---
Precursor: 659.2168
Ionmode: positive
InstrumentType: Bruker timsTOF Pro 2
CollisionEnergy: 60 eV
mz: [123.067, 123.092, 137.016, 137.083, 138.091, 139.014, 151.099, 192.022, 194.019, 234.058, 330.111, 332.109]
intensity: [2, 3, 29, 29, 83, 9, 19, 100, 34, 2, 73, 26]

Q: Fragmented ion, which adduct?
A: [2M+H]+
Q: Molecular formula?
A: C16H16ClN5O
Q: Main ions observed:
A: 330.111 C16H17ClN5O+, 192.022 C10H7ClNO+, 137.083 C6H9N4+
Q: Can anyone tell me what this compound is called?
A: 5-(4-chlorophenyl)-2-({3-methyl-5H,6H,7H,8H-[1,2,4]triazolo[4,3-a]pyrazin-7-yl}methyl)-1,3-oxazole
Q: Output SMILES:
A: Cc1nnc2n1CCN(Cc1ncc(-c3ccc(Cl)cc3)o1)C2
